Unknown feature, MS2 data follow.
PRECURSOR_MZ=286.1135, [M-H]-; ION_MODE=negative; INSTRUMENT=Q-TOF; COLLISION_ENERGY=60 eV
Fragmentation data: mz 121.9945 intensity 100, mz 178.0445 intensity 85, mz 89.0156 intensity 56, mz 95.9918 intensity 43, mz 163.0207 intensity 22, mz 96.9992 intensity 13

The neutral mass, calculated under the [M-H]- assumption, is 286.1135 + 1.0073 = 287.1208 Da.
Neutral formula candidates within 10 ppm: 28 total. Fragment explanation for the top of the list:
C8H16F3N5O3 +0.9 ppm, 100%
C9H20F2N3O3P -0.9 ppm, 100%
C14H17N5S +1.1 ppm, 100%
C11H15F2N5O2 +4.9 ppm, 100%
C13H22ClN3S -5.3 ppm, 100%
Coverage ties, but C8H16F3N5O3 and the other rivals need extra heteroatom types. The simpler C14H17N5S is right (+1.1 ppm; RDBE 9).
Annotated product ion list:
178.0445 C8H8N3S-, loss of C6H8N2
163.0207 C7H5N3S-, loss of C7H11N2
89.0156 C5HN2-, loss of C9H15N3S
The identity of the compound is CCc1nc(NCc2[nH]nc(C)c2C)c2ccsc2n1, formula C14H17N5S.
